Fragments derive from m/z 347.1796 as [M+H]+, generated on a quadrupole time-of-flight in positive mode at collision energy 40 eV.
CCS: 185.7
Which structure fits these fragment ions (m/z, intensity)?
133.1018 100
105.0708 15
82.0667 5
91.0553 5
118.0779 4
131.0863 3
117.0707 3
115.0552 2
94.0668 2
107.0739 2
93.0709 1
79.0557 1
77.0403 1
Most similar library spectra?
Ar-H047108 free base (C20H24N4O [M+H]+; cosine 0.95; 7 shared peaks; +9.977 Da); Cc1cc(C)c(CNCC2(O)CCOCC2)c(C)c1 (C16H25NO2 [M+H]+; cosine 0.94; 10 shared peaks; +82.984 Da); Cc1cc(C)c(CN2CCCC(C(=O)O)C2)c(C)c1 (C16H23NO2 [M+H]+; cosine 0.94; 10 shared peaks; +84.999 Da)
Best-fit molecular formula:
C19H26N2O2S
Formula, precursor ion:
C19H27N2O2S+
Annotation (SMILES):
Cc1cc(C)c(C)c(S(=O)(=O)N2CCC(n3cccc3)CC2)c1C
Identify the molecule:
4-(1H-pyrrol-1-yl)-1-(2,3,5,6-tetramethylbenzenesulfonyl)piperidine
